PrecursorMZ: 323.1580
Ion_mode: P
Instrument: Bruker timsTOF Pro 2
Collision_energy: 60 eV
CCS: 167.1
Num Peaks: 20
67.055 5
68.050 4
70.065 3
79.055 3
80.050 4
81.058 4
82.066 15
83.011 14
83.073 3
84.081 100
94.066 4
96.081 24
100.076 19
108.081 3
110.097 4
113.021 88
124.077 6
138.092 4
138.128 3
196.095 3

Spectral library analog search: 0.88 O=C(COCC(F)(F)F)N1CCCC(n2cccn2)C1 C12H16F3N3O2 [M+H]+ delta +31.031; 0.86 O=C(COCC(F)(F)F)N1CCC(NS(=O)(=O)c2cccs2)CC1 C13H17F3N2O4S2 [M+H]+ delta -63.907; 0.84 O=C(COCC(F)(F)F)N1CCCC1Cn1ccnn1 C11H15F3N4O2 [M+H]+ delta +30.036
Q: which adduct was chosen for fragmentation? [M+H]+
Predicted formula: C14H21F3N2O3
Assign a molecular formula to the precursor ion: C14H22F3N2O3+
Assigned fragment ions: 113.021 C3H4F3O+; 100.076 C5H10NO+; 96.081 C6H10N+; 84.081 C5H10N+; 82.066 C5H8N+
Which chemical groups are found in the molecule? amide, lactam, piperidine, trifluoromethyl
What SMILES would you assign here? O=C(COCC(F)(F)F)N1CCCC(N2CCCCC2=O)C1
